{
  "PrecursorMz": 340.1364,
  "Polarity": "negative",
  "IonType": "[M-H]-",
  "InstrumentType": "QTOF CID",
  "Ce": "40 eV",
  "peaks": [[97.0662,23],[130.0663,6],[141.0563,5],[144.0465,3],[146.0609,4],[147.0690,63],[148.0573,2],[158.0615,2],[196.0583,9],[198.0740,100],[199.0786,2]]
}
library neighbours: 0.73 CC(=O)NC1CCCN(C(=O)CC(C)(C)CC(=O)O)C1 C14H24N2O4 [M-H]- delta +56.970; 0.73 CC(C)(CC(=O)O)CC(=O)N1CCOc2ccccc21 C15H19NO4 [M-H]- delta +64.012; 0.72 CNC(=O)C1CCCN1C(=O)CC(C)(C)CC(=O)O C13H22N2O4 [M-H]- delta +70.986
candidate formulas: C17H21F2NO4 (-0.6 ppm), C13H20FN7OS (+0.8 ppm), C14H21FN5O2P (+5.8 ppm), C15H26F3NS2 (-6.4 ppm), C15H18F3N5O (-7.8 ppm); 50 CHNOPSFCl formulas within 10 ppm
formula: C17H21F2NO4
rdbe: 7
smiles: CC(C)(CC(=O)O)CC(=O)N1CCCc2cc(OC(F)F)ccc21
